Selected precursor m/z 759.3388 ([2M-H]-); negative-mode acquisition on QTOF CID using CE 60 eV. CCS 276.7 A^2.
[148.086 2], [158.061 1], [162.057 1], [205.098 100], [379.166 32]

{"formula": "C22H24N2O4", "precursor_ion": "C44H47N4O8-", "fragments": "379.166 C22H23N2O4-; 205.098 C11H13N2O2-", "rdbe": "12", "groups": "amide, phenol, benzene ring, piperazine", "smiles": "O=C(CC1CCOc2ccccc21)N1CCN(C(=O)c2ccccc2O)CC1", "name": "2-(3,4-dihydro-2H-1-benzopyran-4-yl)-1-[4-(2-hydroxybenzoyl)piperazin-1-yl]ethan-1-one"}
